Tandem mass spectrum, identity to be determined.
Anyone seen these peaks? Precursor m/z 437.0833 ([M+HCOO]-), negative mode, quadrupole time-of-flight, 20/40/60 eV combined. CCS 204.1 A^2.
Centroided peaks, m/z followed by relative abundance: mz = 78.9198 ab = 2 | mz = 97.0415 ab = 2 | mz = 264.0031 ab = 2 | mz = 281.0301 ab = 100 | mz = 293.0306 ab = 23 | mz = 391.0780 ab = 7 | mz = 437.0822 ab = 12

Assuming [M+HCOO]-, subtracting the adduct gives 437.0833 - 44.9982 = 392.0851 Da for the neutral.
Allowing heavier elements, C17H21BrN4O2 fits at +0.8 ppm (RDBE 9).
Fragment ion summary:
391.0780 C17H20BrN4O2-, loss of formic acid from the adduct (CH2O2)
293.0306 C13H14BrN2O-, loss of C5H8N2O3
281.0301 C12H14BrN2O-, loss of C6H8N2O3
Explained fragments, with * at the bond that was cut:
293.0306 *CNC(=O)NC1CCCCc2cc(Br)ccc21
281.0301 *NC(=O)NC1CCCCc2cc(Br)ccc21
Verdict: 1-{2-bromo-6,7,8,9-tetrahydro-5H-benzo[7]annulen-5-yl}-3-[2-(3-methyl-1,2,4-oxadiazol-5-yl)ethyl]urea, formula C17H21BrN4O2, SMILES Cc1noc(CCNC(=O)NC2CCCCc3cc(Br)ccc32)n1.
